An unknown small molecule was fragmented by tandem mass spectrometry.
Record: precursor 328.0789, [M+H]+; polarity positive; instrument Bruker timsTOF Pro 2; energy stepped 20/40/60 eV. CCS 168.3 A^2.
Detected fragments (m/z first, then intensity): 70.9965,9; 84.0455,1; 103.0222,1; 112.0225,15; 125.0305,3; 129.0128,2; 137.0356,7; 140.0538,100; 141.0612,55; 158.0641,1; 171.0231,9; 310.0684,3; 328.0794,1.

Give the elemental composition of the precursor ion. C13H18N3O3S2+. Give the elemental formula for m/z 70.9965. C3H3S+. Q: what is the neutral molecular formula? C13H17N3O3S2. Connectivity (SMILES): CCCc1nc(CS(=O)CC(=O)Nc2cc(C)on2)cs1. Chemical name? N-(5-methyl-1,2-oxazol-3-yl)-2-[(2-propyl-1,3-thiazol-4-yl)methanesulfinyl]acetamide.
